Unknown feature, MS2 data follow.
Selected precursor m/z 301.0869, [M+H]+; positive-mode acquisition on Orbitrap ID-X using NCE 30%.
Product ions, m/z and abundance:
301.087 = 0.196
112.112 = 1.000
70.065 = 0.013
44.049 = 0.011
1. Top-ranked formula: C14H18Cl2N2O
2. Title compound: N-(3,5-dichlorophenyl)-2-(4-methylpiperidin-1-yl)acetamide
3. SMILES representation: c1(Cl)cc(Cl)cc(NC(=O)CN2CCC(C)CC2)c1
